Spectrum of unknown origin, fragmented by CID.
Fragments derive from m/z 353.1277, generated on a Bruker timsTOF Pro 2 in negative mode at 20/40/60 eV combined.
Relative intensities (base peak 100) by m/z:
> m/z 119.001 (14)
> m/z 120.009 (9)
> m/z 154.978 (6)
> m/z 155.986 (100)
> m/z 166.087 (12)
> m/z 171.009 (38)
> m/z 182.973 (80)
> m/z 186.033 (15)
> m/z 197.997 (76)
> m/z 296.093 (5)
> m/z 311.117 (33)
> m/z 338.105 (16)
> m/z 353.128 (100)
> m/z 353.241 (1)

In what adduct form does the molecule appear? [M-H]-. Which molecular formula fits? C17H23ClN2O4. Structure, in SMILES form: C1CCC(C(NC(C)=O)C(=O)Nc2cc(Cl)c(OC)cc2OC)C1. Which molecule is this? N-(5-chloro-2,4-dimethoxyphenyl)-2-cyclopentyl-2-acetamidoacetamide.
